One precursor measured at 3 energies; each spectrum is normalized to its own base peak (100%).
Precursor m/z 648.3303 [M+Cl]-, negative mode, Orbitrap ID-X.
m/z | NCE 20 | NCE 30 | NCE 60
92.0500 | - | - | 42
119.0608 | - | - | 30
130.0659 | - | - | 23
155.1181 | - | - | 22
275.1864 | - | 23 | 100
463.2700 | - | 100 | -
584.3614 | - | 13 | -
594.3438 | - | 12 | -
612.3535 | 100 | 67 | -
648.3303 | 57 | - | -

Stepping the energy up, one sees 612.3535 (C36H46N5O4-) lose its lead to 275.1864 (C15H23N4O-).
- Determine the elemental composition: C36H47N5O4
- Which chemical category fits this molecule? Amino acids, peptides, and analogues
- Which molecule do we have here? indinavir
- Elucidated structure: CC(C)(C)NC(=O)C1CN(Cc2cccnc2)CCN1CC(O)CC(Cc1ccccc1)C(=O)NC1c2ccccc2CC1O
